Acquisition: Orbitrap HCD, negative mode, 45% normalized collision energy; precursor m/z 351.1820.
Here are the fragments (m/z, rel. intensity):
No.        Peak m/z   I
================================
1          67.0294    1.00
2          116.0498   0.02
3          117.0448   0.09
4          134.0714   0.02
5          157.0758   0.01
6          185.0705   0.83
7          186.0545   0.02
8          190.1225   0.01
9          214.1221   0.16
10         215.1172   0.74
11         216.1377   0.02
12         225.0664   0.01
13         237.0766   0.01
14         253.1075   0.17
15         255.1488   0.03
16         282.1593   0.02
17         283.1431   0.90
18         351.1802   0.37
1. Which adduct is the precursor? [M-H]-
2. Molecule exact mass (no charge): 352.1899
3. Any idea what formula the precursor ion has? C20H23N4O2-
4. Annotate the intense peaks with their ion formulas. 283.1431 C17H19N2O2-, 255.1488 C16H19N2O-, 253.1075 C14H13N4O-, 185.0705 C11H9N2O-, 67.0294 C3H3N2-
5. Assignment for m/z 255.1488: C16H19N2O-
6. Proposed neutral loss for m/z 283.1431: C3H4N2
7. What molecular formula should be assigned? C20H24N4O2
8. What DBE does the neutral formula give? 11
9. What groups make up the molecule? amide, benzene ring, pyrazole
10. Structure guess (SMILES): Cc1oc(-c2ccc(NC(=O)CC(C)(C)C)cc2)nc1Cn1cccn1
11. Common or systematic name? 3,3-DIMETHYL-N-(4-{5-METHYL-4-[(1H-PYRAZOL-1-YL)METHYL]-1,3-OXAZOL-2-YL}PHENYL)BUTANAMIDE
